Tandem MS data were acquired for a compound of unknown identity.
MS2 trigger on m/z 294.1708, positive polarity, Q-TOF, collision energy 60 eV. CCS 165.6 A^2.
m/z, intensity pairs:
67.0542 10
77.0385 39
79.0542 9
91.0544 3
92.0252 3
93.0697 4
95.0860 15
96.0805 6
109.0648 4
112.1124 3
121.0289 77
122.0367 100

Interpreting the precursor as [M+H]+ gives M = 294.1708 - 1.0073, i.e. 293.1635 Da.
Formula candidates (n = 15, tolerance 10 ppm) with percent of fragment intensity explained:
C17H19N5 -1.8 ppm, 29%
C16H23NO4 +2.8 ppm, 95%
C14H20FN5O -5.7 ppm, 32%
C9H20FN7O3 +8.0 ppm, 53%
C11H21F2N5O2 -9.6 ppm, 53%
Formula C16H23NO4 matches the most product ion signal (+2.8 ppm, 6 rings plus double bonds).
Annotated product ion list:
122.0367 C7H6O2+, loss of C9H18NO2
121.0289 C7H5O2+, loss of C9H19NO2
95.0860 C7H11+, loss of C9H13NO4
77.0385 C6H5+, loss of C10H19NO4; phenyl
67.0542 C5H7+, loss of C11H17NO4
Which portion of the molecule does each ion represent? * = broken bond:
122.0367 *Oc1ccccc1OC
121.0289 *Oc1ccccc1OC
95.0860 *CC1(C)CCCC1*
77.0385 *c1ccccc1*
Final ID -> COc1ccccc1OCC(=O)NC1CCCC1(C)CO | C16H23NO4
